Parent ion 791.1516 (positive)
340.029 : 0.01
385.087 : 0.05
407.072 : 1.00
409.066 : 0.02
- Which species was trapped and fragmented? [2M+Na]+
- Proposed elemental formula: C16H20N2O5S2
- double_bond_equivalents: 8
- Instrument: Bruker timsTOF Pro 2
- Which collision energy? 40 eV
- CCS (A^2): 271.5
